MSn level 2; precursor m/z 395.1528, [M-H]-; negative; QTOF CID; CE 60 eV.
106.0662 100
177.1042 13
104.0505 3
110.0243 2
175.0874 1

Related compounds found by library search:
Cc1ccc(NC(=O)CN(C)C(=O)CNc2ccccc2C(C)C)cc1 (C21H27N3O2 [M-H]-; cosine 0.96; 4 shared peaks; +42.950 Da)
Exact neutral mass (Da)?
396.1598
Formula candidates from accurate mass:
C21H21FN4O3 (+0.8 ppm), C11H19F3N10O3 (+1.8 ppm), C10H24ClF3N8O3 (-2.8 ppm), C16H24N6O4S (+5.3 ppm); 122 CHNOPSFCl formulas within 10 ppm
Identify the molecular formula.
C21H21FN4O3
What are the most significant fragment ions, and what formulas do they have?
106.0662 C7H8N-
RDB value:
13
Write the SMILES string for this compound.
Cc1ccc(NC(=O)CN(C)C(=O)CCc2nc(-c3ccc(F)cc3)no2)cc1
